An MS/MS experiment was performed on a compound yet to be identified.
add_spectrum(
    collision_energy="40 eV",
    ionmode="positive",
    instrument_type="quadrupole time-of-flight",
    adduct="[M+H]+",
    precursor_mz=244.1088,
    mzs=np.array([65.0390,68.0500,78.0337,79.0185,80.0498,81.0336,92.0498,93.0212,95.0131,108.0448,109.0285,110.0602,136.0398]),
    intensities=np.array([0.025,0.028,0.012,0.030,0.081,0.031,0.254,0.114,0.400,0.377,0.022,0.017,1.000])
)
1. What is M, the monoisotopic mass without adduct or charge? 243.1008
2. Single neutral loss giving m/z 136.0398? C6H8N2
3. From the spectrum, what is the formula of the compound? C13H13N3O2
4. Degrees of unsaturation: 9
5. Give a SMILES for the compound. COc1ccc(C(=O)Nc2cccc(C)n2)cn1
